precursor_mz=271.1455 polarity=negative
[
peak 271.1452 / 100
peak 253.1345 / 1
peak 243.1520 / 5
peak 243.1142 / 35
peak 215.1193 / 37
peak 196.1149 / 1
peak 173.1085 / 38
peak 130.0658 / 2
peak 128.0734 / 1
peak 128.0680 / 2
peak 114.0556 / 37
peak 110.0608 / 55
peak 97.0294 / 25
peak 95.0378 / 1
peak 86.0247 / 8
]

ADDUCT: [M-H]-
CANDIDATE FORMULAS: C8H22ClFN6O (0.0 ppm), C7H22FN6O2P (+0.7 ppm), C16H20N2O2 (+1.1 ppm), C9H20N8S (-1.4 ppm), C11H21ClN6 (+4.2 ppm); 13 CHNOPSFCl formulas within 10 ppm
FORMULA: C16H20N2O2
FRAGMENTS: 243.1520 C15H19N2O-, 243.1142 C14H15N2O2-, 215.1193 C13H15N2O-, 173.1085 C11H13N2-, 114.0556 C5H8NO2-, 110.0608 C6H8NO-, 97.0294 C5H5O2-, 86.0247 C3H4NO2-
SMILES: c1[nH]c2c(C)cccc2c1CCNC(=O)C1(O)CCC1
INSTRUMENT: Bruker timsTOF Pro 2
COLLISION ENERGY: 20 eV
CCS: 174.9
